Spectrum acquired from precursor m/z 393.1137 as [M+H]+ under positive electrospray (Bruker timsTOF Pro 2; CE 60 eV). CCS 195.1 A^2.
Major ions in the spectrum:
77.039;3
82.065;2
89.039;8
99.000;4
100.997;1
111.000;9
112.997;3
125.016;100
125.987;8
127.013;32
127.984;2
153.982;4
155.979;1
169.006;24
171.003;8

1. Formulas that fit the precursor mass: C18H20F4O3S (-1.3 ppm), C15H18F6O5 (+1.5 ppm), C20H22Cl2N2O2 (+1.5 ppm), C11H26ClN4O5PS (+3.6 ppm), C14H24F3O5PS (+7.7 ppm); 176 CHNOPSFCl formulas within 10 ppm
2. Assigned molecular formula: C20H22Cl2N2O2
3. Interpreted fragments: 169.006 C8H6ClO2+; 125.016 C7H6Cl+; 111.000 C6H4Cl+; 99.000 C5H4Cl+; 89.039 C7H5+
4. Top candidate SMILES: COc1ccc(Cl)cc1C(=O)NC1CCN(Cc2ccc(Cl)cc2)CC1
